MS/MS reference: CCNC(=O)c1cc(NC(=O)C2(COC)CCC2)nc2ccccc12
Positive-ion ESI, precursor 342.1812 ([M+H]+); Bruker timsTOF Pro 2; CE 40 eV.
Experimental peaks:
w (up to 5%): 72.044 [C3H6NO+]; 214.097 [C12H12N3O+]; 254.130 [C15H16N3O+]; 314.148 [C17H20N3O3+]; 342.182 [C19H24N3O3+] | m (5 to 30%): 65.039 [C5H5+]; 69.070 [C5H9+]; 95.049 [C6H7O+]; 128.050 [C9H6N+]; 171.056 [C10H7N2O+]; 199.087 [C12H11N2O+]; 216.113 [C12H14N3O+]; 217.105; 228.113 [C13H14N3O+]; 282.124 [C16H16N3O2+]; 292.145 [C18H18N3O+] | s (over 30%): 67.054 [C5H7+]; 99.081 [C6H11O+]; 242.093 [C13H12N3O2+]; 282.160 [C17H20N3O+]
CCS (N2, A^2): 187.6
